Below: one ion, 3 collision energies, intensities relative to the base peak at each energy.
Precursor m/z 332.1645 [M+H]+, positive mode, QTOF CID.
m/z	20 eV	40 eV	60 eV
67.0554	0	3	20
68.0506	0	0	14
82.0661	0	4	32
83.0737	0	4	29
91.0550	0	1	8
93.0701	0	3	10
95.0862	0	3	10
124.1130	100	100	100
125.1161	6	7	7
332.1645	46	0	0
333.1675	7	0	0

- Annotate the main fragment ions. 124.1130 C8H14N+; 83.0737 C5H9N+; 82.0661 C5H8N+; 68.0506 C4H6N+; 67.0554 C5H7+
- Empirical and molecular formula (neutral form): C17H22ClN5
- Propose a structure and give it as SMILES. n1c(CNC2CC3CCC(C2)N3C)cnn1-c1ccc(Cl)cc1
